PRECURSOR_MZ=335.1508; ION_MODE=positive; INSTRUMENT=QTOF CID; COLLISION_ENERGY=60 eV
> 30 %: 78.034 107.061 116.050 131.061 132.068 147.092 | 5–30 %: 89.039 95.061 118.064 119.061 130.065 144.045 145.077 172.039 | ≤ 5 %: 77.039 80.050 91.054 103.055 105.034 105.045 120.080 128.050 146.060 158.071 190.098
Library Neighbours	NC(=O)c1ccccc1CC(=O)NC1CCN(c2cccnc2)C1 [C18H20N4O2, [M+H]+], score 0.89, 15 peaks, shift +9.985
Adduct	[M+H]+
Candidate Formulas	C19H18N4O2 (+1.6 ppm), C8H24ClFN8OS (-9.3 ppm), C15H14N10 (+9.7 ppm); 57 CHNOPSFCl formulas within 10 ppm
Formula	C19H18N4O2
Precursor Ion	C19H19N4O2+
Smiles	O=C(NC1CCN(c2ccccn2)C1)c1coc(-c2ccccc2)n1
